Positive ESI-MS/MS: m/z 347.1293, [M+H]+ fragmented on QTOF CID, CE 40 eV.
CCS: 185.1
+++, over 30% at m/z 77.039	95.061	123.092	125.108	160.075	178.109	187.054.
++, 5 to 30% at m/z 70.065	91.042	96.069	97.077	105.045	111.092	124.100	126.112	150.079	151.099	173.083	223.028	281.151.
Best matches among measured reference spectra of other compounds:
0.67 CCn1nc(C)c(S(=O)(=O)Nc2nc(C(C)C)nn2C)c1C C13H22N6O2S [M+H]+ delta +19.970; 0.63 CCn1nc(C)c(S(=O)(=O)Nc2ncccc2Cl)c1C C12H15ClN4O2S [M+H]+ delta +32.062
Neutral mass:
346.1212
Best-fit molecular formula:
C15H18N6O2S
What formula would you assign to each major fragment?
223.028 C8H7N4O2S+; 125.108 C7H13N2+; 123.092 C7H11N2+; 95.061 C5H7N2+; 77.039 C6H5+
Please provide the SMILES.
N(c1ncn(-c2ccccc2)n1)S(=O)(=O)c1c(C)nn(CC)c1C
